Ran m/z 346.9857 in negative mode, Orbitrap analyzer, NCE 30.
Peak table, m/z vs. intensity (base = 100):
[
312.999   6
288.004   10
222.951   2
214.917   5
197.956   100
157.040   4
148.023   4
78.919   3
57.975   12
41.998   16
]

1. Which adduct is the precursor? [M-H]-
2. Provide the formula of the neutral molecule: C15H13BrN2OS
3. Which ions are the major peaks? 197.956 C7H5BrNO-; 148.023 C8H6NS-; 78.919 Br-; 57.975 CNS-; 41.998 CNO-
4. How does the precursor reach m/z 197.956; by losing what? C8H7NS
5. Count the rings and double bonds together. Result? 10
6. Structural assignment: O=C(NC(=S)NCc1ccccc1)c1ccc(Br)cc1
